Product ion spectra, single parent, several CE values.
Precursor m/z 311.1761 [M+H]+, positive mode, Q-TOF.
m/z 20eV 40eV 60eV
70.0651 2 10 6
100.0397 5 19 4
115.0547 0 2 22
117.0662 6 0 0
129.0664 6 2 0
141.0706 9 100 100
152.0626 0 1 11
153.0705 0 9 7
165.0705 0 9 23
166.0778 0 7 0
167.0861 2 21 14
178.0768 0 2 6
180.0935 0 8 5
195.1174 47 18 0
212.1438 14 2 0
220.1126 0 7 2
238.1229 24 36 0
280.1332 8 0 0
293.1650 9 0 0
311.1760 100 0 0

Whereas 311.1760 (C19H23N2O2+) is the most intense fragment under gentle conditions, 141.0706 (C11H9+) prevails under harsh ones.
Q: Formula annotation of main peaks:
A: 238.1229 C16H16NO+, 212.1438 C15H18N+, 195.1174 C15H15+, 167.0861 C13H11+, 165.0705 C13H9+, 152.0626 C12H8+, 141.0706 C11H9+, 100.0397 C4H6NO2+
Q: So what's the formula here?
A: C19H22N2O2
Q: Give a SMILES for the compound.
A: CNC(=O)CC(=O)N1CCCC1Cc1ccc2ccccc2c1
